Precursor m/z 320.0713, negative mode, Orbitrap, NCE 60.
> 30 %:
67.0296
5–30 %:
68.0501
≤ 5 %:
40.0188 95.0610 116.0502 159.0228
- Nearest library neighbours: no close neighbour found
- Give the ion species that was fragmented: [M-H]-
- Neutral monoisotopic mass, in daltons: 321.0783
- Elemental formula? C14H15N3O4S
- Product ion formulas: 95.0610 C5H7N2-, 67.0296 C3H3N2-
- Structural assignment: CCn1nccc1S(=O)(=O)N1c2ccccc2CC1C(=O)O
